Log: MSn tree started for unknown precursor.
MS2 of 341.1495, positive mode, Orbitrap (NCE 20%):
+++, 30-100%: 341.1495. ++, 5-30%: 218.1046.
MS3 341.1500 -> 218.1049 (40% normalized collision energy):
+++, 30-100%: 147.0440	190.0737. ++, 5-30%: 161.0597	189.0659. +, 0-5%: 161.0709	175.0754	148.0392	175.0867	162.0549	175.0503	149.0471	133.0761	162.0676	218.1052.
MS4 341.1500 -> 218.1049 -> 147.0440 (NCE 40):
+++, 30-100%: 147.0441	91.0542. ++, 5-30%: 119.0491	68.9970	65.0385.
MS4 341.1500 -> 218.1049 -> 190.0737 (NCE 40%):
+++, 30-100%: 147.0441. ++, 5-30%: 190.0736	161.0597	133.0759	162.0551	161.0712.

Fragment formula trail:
C19H21N2O4+ -(C7H7O2)-> C12H14N2O2+ -(C2H4)-> C10H10N2O2+
Adduct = [M+H]+
Formula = C19H20N2O4
Smiles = Cc1[nH]nc(-c2ccc(OCC)cc2O)c1Oc1cccc(OC)c1
